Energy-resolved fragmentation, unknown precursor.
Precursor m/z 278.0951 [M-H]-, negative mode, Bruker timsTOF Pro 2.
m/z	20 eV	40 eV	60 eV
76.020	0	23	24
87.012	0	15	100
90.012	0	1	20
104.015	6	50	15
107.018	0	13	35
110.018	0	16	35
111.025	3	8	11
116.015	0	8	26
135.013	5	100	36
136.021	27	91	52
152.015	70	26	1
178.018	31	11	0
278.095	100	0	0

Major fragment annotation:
178.018 C8H3FN2O2-, 111.025 C6H4FO-
Formula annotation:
C13H14FN3O3
SMILES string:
CC(C)(NC(C)=O)c1noc(-c2ccc(O)cc2F)n1
